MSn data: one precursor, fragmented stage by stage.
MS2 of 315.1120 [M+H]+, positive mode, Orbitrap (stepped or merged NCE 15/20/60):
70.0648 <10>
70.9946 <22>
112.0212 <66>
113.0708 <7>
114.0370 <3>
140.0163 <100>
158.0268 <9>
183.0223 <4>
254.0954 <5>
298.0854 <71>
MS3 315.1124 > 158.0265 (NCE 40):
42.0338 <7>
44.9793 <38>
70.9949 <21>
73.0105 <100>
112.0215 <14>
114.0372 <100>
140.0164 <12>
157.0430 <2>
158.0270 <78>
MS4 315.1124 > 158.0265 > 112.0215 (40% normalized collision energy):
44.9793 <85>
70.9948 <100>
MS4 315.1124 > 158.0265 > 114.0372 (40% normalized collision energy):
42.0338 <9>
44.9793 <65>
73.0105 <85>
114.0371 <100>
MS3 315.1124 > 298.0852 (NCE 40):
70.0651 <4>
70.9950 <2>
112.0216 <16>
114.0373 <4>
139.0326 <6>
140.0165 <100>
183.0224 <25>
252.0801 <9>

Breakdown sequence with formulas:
C12H19N4O4S+ -(H3N)-> C12H16N3O4S+
Q: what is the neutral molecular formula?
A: C12H18N4O4S
Q: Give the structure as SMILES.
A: Cc1nc(C)c(C(=O)NC(CCCNC(N)=O)C(=O)O)s1
